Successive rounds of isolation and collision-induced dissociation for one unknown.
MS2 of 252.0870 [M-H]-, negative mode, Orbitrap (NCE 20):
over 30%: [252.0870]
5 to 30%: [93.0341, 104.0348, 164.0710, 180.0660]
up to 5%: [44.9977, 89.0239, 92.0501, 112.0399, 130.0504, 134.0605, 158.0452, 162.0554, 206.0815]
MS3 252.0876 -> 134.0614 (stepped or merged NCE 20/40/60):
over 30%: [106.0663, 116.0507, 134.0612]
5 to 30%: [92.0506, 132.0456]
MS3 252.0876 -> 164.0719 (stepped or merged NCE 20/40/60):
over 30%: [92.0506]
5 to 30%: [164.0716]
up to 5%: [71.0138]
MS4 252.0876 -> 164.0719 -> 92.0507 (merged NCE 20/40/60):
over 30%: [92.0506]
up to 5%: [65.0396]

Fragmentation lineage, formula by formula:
C12H14NO5- -(C4H6O4)-> C8H8NO-
C12H14NO5- -(C3H4O3)-> C9H10NO2-
Provide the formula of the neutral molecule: C12H15NO5
Connectivity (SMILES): CC(Oc1ccccc1)C(=O)NCC(O)C(=O)O
